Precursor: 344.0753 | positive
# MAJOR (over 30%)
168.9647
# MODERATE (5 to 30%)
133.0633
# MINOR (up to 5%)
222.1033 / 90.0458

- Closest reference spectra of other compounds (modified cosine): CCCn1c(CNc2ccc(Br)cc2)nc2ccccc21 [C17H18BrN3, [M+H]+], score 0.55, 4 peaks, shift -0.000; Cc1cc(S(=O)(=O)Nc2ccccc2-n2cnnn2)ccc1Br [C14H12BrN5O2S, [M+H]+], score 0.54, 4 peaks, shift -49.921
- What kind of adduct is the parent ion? [M+H]+
- Which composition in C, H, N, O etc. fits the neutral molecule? C17H18BrN3
- Major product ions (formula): 222.1033 C14H12N3+, 168.9647 C7H6Br+, 133.0633 C7H7N3+
- What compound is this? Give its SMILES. c1cc(Br)ccc1CNc1nc2ccccc2n1C(C)C
- Any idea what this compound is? N-[(4-BROMOPHENYL)METHYL]-1-(PROPAN-2-YL)-1H-1,3-BENZODIAZOL-2-AMINE
- MS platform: Orbitrap ID-X
- Collision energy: NCE 60%
